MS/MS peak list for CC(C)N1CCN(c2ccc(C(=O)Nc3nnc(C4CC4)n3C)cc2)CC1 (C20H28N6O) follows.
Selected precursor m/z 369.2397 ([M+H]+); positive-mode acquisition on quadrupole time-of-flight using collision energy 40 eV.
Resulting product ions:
>30% | 231.1495 [C14H19N2O+]
5-30% | 105.0344 [C7H5O+] 146.0605 [C9H8NO+] 165.0778 [C7H9N4O+] 189.1026 [C11H13N2O+] 284.1512 [C15H18N5O+]
<5% | 160.0996 [C10H12N2+] 188.1311 [C12H16N2+]
Collision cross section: 205.1
